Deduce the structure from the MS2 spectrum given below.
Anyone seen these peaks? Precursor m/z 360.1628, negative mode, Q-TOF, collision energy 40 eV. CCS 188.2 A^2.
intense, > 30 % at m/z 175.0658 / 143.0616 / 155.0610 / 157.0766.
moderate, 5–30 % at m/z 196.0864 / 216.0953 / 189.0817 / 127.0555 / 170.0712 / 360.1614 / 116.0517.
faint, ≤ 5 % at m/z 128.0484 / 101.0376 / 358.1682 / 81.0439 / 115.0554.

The [M-H]- assignment implies a neutral mass of 360.1628 + 1.0073 = 361.1701 Da.
Candidates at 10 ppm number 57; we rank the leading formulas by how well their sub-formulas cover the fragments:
C18H21F2N5O -3.7 ppm, 99%
C21H20FN5 -0.5 ppm, 97%
C20H25ClFN3 -5.6 ppm, 97%
C16H23N7OS +4.4 ppm, 96%
C15H22F3N5O2 -6.9 ppm, 89%
Candidate C21H20FN5 preferred (-0.5 ppm, RDBE 14); candidates such as C18H21F2N5O achieve the same coverage only with more heteroatom kinds.
Fragments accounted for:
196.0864 C12H10N3-, loss of C9H9FN2
189.0817 C11H10FN2-, loss of C10H9N3
175.0658 C10H8FN2-, loss of C11H11N3
170.0712 C10H8N3-, loss of C11H11FN2
157.0766 C10H9N2-, loss of C11H10FN3
155.0610 C10H7N2-, loss of C11H12FN3
143.0616 C9H7N2-, loss of C12H12FN3
128.0484 C9H6N-, loss of C12H13FN4
116.0517 C8H6N-, loss of C13H13FN4
Substructures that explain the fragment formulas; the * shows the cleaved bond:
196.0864 *CNCc1ccc(-n2ccnc2C)c(*)c1
189.0817 *Cc1ccc(-n2ccnc2C)c(F)c1
175.0658 *c1ccc(-n2ccnc2C)c(F)c1
170.0712 *NCc1c[nH]nc1-c1ccccc1
Taken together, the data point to c1c(CNCc2c[nH]nc2-c2ccccc2)ccc(-n2ccnc2C)c1F (C21H20FN5).
